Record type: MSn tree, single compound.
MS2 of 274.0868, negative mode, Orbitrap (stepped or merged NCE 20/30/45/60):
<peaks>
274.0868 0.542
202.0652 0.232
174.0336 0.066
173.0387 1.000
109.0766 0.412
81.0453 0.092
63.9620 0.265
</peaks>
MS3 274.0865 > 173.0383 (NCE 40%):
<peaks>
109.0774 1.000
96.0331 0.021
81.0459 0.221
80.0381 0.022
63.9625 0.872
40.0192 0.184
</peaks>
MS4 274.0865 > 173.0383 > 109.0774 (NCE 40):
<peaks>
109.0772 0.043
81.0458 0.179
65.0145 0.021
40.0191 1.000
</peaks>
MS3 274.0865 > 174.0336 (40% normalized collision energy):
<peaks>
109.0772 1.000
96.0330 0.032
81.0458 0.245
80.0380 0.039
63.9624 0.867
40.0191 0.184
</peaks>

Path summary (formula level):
C10H16N3O4S- -(C4H7NO2)-> C6H9N2O2S- -(O2S)-> C6H9N2-
C10H16N3O4S- -(C5H8O2)-> C5H8N3O2S-
1. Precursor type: [M-H]-
2. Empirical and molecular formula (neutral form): C10H17N3O4S
3. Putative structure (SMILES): CCn1cc(S(=O)(=O)N(C)C(C)C(=O)O)nc1C
